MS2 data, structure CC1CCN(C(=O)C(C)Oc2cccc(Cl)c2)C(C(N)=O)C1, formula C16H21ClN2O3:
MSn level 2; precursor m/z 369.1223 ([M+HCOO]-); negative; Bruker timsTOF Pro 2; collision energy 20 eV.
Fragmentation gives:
126.995 1.00 = C6H4ClO-
141.103 0.09 = C7H13N2O-
181.007 0.03 = C9H6ClO2-
323.117 0.41 = C16H20ClN2O3-
